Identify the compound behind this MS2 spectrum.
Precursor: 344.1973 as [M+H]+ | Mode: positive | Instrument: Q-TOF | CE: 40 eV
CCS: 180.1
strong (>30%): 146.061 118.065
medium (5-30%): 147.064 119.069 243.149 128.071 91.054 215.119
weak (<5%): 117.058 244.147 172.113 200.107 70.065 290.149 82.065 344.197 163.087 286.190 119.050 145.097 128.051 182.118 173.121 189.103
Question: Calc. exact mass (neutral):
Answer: 343.1896
Question: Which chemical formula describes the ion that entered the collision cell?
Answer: C19H26N3O3+
Question: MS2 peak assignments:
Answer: 244.147 C14H18N3O+, 243.149 C15H19N2O+, 215.119 C13H15N2O+, 146.061 C9H8NO+, 128.071 C6H10NO2+, 118.065 C8H8N+, 117.058 C8H7N+, 91.054 C7H7+
Question: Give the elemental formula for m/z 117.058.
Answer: C8H7N+
Question: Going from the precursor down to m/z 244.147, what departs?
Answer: C5H8O2
Question: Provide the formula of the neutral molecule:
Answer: C19H25N3O3
Question: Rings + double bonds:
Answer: 9
Question: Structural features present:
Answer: carboxylic acid, amide, tertiary amine, pyridine
Question: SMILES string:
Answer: O=C(O)CN(CC1CC1)C1CC(NC(=O)C2CC2c2cccnc2)C1
Question: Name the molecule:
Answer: 2-[(cyclopropylmethyl)({3-[2-(pyridin-3-yl)cyclopropaneamido]cyclobutyl})amino]acetic acid
